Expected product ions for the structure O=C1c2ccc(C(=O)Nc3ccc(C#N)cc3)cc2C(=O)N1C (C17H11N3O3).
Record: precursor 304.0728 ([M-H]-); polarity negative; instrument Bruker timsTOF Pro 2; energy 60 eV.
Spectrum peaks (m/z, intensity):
m/z 274.0609 <0.048>(C16H8N3O2-) 215.0423 <0.024> 176.0515 <0.121>(C13H6N-) 160.0401 <0.571>(C9H6NO2-) 145.0168 <1.000>(C8H3NO2-) 143.0242 <0.252>(C8H3N2O-) 118.0279 <0.072>(C7H4NO-) 116.0140 <0.086>(C7H2NO-) 115.0294 <0.506>(C7H3N2-) 89.0260 <0.222> 88.0189 <0.090>(C6H2N-) 75.0233 <0.060>(C6H3-)
Ion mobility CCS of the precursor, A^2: 171.0
